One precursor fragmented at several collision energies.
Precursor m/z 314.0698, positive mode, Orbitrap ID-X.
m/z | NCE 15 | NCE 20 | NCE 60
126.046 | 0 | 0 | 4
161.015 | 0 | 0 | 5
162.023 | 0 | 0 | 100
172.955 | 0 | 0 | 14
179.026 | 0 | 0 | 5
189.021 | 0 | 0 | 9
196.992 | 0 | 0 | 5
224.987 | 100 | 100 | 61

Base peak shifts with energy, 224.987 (C11H7Cl2O+) first, then 162.023 (C10H7Cl+) at the top of the ramp.
ADDUCT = [M+H]+
FORMULA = C15H17Cl2NO2
SMILES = C(O)C(C)(C)NCc1ccc(-c2ccc(Cl)cc2Cl)o1
